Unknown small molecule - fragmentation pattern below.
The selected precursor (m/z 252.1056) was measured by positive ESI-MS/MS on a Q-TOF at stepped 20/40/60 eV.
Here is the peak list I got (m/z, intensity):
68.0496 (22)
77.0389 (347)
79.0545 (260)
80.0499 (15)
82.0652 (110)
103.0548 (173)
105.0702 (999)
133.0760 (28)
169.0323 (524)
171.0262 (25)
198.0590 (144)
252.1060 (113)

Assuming [M+H-NH3]+, what neutral mass results? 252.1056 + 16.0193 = 268.1249 Da.
Accurate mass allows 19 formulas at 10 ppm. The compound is C13H20N2O2S (+1.2 ppm, 5 rings plus double bonds).
What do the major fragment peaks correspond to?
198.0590 C9H12NO2S+, loss of C4H6
169.0323 C8H9O2S+, loss of C5H9N
105.0702 C8H9+, loss of C5H9NO2S
103.0548 C8H7+, loss of C5H11NO2S
82.0652 C5H8N+, loss of C8H10O2S
77.0389 C6H5+, loss of C7H13NO2S; phenyl
Pretty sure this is Cc1ccc(S(=O)(=O)N2CCC(N)CC2)c(C)c1 - formula checks out as C13H20N2O2S.
